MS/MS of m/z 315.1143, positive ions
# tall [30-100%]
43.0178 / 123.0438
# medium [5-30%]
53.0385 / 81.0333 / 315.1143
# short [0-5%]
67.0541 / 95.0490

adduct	[M+H]+
formula	C17H15FN2O3
fragments	123.0438 C7H7O2+; 81.0333 C5H5O+; 53.0385 C4H5+; 43.0178 C2H3O+
smiles	Cc1cc(C(=O)NCc2cc(-c3ccc(F)cc3)on2)c(C)o1
instrument	Orbitrap ID-X, MSn scans merged into one pseudo-MS2
collision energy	NCE 15/20/40/60 merged
